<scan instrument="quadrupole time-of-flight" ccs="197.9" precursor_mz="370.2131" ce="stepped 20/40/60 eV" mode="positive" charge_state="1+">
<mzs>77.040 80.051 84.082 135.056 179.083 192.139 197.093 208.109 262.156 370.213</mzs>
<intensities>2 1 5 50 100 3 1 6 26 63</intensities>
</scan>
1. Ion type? [M+H]+
2. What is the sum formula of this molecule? C21H27N3O3
3. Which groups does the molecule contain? amide, benzene ring, piperidine, pyrazole
4. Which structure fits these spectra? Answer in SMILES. Cc1ccc(OC2CCN(C(=O)c3n[nH]c4c3CC(C)OC4C)CC2)cc1
5. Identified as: rac-1-[(5R,7S)-5,7-dimethyl-1H,4H,5H,7H-pyrano[3,4-c]pyrazole-3-carbonyl]-4-(4-methylphenoxy)piperidine
